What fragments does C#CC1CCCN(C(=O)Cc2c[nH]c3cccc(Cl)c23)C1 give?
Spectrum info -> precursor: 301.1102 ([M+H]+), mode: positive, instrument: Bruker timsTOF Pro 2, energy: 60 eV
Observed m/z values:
70.065 (52, C4H8N+), 75.023 (22, C6H3+), 77.038 (171, C6H5+), 79.055 (45, C6H7+), 80.049 (61, C5H6N+), 91.054 (85, C7H7+), 93.057 (49, C6H7N+), 101.039 (169, C8H5+), 102.047 (118), 108.081 (46, C7H10N+), 128.050 (405, C9H6N+), 129.057 (291, C9H7N+), 137.016 (44), 162.011 (22, C9H5ClN+), 164.027 (999, C9H7ClN+)
